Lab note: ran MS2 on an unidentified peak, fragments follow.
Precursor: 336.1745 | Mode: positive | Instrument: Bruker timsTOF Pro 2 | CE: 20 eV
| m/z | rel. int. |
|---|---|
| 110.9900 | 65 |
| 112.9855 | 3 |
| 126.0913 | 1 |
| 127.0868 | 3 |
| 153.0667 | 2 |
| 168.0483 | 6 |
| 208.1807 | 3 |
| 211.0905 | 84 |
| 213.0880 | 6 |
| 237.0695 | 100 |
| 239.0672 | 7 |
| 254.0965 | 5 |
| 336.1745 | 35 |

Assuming [M+H]+, what neutral mass results? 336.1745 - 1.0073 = 335.1672 Da.
Formula: C17H25N3O2S, +1.4 ppm, RDBE 7 (one of 35 candidates at 10 ppm).
Observed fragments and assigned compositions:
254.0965 C11H16N3O2S+, loss of C6H10
237.0695 C11H13N2O2S+, loss of C6H13N
211.0905 C10H15N2OS+, loss of C7H11NO
208.1807 C12H22N3+, loss of C5H4O2S
168.0483 C8H10NOS+, loss of C9H16N2O
127.0868 C6H11N2O+, loss of C11H15NOS
110.9900 C5H3OS+, loss of C12H23N3O
Formula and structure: C17H25N3O2S; CCCC1CC1NC(=O)N1CCCN(C(=O)c2cccs2)CC1
